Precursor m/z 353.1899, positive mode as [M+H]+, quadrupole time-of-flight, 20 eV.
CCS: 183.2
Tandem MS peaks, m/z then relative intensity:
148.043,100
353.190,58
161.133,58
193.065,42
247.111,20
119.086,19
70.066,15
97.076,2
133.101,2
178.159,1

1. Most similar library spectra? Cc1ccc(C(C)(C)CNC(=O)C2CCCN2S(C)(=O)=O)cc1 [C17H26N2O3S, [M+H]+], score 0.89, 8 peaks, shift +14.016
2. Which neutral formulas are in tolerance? C26H24O (-0.3 ppm), C18H28N2O3S (+1.6 ppm), C15H29FN2O4S (-1.7 ppm), C23H25FO2 (-3.5 ppm), C15H24N6O4 (-9.3 ppm); 46 CHNOPSFCl formulas within 10 ppm
3. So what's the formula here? C18H28N2O3S
4. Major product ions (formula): 247.111 C10H19N2O3S+; 161.133 C12H17+; 148.043 C5H10NO2S+
5. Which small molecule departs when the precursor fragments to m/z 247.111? C8H10
6. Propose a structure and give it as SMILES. CCc1ccc(C(C)(C)CNC(=O)C2CCCN2S(C)(=O)=O)cc1
